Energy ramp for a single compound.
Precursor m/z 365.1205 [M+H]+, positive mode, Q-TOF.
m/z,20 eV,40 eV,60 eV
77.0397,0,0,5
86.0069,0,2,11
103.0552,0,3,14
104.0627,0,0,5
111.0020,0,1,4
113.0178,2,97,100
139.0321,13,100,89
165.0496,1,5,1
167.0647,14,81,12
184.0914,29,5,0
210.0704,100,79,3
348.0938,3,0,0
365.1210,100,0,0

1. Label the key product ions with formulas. 210.0704 C9H12N3OS+, 139.0321 C6H7N2S+, 103.0552 C8H7+, 86.0069 C3H4NS+
2. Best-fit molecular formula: C17H21ClN4OS
3. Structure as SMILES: Clc1ccc(CNC(=O)NC2CCN(c3nccs3)CC2)cc1C
